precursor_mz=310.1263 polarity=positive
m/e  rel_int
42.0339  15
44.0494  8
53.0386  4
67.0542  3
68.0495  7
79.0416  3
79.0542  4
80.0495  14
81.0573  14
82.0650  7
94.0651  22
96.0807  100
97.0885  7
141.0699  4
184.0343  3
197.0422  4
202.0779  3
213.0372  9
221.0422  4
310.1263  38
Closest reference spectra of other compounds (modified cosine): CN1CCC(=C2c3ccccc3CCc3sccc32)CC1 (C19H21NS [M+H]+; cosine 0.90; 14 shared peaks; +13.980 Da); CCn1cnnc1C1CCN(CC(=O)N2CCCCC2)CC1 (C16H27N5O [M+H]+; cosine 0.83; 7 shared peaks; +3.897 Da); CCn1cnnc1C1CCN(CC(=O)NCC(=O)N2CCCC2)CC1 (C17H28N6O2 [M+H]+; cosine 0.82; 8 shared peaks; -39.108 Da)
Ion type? [M+H]+
Formulas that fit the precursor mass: C13H18F3NO4 (+0.7 ppm), C19H19NOS (+0.9 ppm), C11H20F5NOS (+1.4 ppm), C16H20FNO2S (-2.8 ppm), C9H20FN7S2 (-5.0 ppm); 17 CHNOPSFCl formulas within 5 ppm
Molecular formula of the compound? C19H19NOS
Determine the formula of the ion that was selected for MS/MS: C19H20NOS+
Major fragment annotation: 96.0807 C6H10N+, 94.0651 C6H8N+, 81.0573 C5H7N+, 80.0495 C5H6N+, 42.0339 C2H4N+
Q: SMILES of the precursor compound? CN1CCC(=C2c3ccccc3CC(=O)c3sccc32)CC1
Name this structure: ketotifen
Instrument: Orbitrap ID-X, MSn scans merged into one pseudo-MS2
Energy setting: merged NCE 20/40/45/60
